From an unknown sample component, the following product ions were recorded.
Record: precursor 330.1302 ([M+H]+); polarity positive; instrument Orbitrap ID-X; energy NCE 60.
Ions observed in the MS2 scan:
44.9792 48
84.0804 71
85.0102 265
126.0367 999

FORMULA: C14H23N3O2S2
SMILES: Cc1nc(C)sc1CN1CCCC(NS(=O)(=O)C2CC2)C1
